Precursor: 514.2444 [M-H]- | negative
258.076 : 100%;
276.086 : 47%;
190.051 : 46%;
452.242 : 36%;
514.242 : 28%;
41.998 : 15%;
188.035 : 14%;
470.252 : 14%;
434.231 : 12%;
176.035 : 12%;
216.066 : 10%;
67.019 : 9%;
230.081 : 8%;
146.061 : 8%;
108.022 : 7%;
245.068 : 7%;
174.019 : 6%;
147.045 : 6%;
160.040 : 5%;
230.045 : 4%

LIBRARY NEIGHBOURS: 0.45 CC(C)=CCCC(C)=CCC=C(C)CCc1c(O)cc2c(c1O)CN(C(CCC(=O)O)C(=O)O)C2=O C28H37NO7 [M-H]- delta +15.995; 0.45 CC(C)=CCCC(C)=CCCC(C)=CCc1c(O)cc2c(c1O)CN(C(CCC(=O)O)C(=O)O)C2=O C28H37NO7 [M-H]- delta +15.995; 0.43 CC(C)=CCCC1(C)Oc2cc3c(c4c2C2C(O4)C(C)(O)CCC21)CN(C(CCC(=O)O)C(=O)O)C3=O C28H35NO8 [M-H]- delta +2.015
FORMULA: C28H37NO8
PRECURSOR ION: C28H36NO8-
FRAGMENTS: 276.086 C14H14NO5-, 258.076 C14H12NO4-, 190.051 C10H8NO3-
DIAGNOSTIC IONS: 41.998 = cyanate
CLASS: Carboxylic acids and derivatives / Amino acids, peptides, and analogues
SMILES: CC(C)=CCCC(C)=CCCC1(C)Oc2c(c(O)cc3c2CN(C(CCC(=O)O)C(=O)O)C3=O)CC1O
INSTRUMENT: Orbitrap ID-X, MSn scans merged into one pseudo-MS2
COLLISION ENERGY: stepped or merged NCE 20/30/40/60
